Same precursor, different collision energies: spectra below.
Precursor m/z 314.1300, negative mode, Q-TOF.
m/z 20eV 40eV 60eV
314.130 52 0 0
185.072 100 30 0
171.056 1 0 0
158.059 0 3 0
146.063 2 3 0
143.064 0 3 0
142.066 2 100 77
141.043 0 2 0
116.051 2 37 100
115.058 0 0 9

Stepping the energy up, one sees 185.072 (C11H9N2O-) lose its lead to 116.051 (C8H6N-).
Identify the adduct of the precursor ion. [M-H]-
Key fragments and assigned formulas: 185.072 C11H9N2O-, 142.066 C10H8N-, 116.051 C8H6N-
Formula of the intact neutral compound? C20H17N3O
Identify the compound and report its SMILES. Cc1ccc2cnccc2c1C(=O)NCc1cc2ccccc2[nH]1
